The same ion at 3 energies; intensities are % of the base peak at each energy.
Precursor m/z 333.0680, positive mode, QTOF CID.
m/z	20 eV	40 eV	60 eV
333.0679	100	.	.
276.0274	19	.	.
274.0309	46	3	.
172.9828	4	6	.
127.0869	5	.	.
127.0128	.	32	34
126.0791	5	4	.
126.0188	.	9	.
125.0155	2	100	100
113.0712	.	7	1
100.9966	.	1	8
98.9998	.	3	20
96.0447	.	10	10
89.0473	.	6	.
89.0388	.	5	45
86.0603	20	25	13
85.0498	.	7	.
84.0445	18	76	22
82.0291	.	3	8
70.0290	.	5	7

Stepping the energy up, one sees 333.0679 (C13H18ClN2O4S+) lose its lead to 125.0155 (C7H6Cl+).
Adduct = [M+H]+
Fragments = 274.0309 C11H13ClNO3S+, 125.0155 C7H6Cl+, 96.0447 C5H6NO+, 89.0388 C7H5+, 86.0603 C4H8NO+, 84.0445 C4H6NO+
Formula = C13H17ClN2O4S
Smiles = CNC(=O)C1CN(S(=O)(=O)c2cccc(Cl)c2C)CCO1
